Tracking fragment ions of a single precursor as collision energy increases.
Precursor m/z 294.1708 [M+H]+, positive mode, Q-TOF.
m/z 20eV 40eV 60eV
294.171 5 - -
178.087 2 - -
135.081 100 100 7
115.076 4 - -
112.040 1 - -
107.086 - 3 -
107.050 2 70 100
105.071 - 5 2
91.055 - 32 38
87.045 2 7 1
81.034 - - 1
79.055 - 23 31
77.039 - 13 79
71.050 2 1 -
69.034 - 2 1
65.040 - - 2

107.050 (C7H7O+) becomes the base peak at high energy, while 135.081 (C9H11O+) holds that role at low energy.
1. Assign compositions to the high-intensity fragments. 135.081 C9H11O+, 107.050 C7H7O+, 91.055 C7H7+, 79.055 C6H7+, 77.039 C6H5+
2. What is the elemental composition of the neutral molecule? C16H23NO4
3. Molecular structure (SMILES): CCOc1cccc(CNC(=O)C2(OCC)CCOC2)c1
